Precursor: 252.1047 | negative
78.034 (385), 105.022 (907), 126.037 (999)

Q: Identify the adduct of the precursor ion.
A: [M-H]-
Q: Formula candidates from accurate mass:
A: C13H16FNO3 (+2.2 ppm), C10H21Cl2N3 (+2.9 ppm), C6H19N7S2 (-9.3 ppm); 15 CHNOPSFCl formulas within 10 ppm
Q: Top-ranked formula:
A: C13H16FNO3
Q: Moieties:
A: amide; phenol; benzene ring; aryl fluoride
Q: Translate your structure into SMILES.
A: O=C(CC1CCOCC1)Nc1c(O)cccc1F
Q: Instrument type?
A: Bruker timsTOF Pro 2
Q: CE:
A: 60 eV
Q: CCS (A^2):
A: 157.2
